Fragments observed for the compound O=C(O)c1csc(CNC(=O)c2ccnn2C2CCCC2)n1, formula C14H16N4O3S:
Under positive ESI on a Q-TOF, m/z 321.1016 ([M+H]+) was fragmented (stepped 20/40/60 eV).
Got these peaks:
+++, over 30% | 253.0394 [C9H9N4O3S+] / 235.0289 [C9H7N4O2S+] / 95.0247 [C4H3N2O+]
++, 5 to 30% | 217.0185 [C9H5N4OS+] / 207.0342 [C8H7N4OS+] / 141.9963 [C5H4NO2S+] / 141.0123 [C5H5N2OS+] / 111.9857 [C4H2NOS+]
